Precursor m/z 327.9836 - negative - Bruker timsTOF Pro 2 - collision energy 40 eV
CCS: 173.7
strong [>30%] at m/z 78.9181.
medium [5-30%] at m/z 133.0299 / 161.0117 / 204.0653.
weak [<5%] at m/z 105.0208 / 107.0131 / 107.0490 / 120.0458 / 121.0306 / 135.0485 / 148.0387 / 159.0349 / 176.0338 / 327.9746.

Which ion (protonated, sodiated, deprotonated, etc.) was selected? [M-H]-. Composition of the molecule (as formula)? C12H12BrNO5. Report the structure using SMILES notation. CC(NC(=O)c1cc(Br)c2c(c1)OCCO2)C(=O)O. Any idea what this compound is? (2S)-2-[(8-bromo-2,3-dihydro-1,4-benzodioxin-6-yl)formamido]propanoic acid.
